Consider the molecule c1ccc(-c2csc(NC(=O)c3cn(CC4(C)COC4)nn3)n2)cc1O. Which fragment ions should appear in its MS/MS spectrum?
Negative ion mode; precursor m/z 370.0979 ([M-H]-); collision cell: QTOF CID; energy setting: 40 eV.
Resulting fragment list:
107.0624|3[C6H7N2-] 117.0349|4 118.0298|8 143.0262|4 149.0065|7 163.0106|4 164.0179|100 175.0102|3 176.0175|19[C9H6NOS-] 183.0564|3 189.0130|15[C9H5N2OS-] 190.0208|69[C7H4N5S-] 191.0281|46[C9H7N2OS-] 198.0671|8 214.0213|4[C9H4N5S-] 215.0283|61 217.0077|3[C10H5N2O2S-] 226.0619|3 229.0316|8 284.0877|3
CCS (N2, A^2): 201.4
